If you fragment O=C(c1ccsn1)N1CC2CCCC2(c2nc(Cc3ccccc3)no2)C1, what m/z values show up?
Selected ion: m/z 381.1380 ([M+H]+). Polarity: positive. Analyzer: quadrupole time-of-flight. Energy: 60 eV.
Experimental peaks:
**DOMINANT (> 30 %)** 83.9907 [C3H2NS+], 91.0549 [C7H7+], 111.9857 [C4H2NOS+]
**MINOR (≤ 5 %)** 80.0503
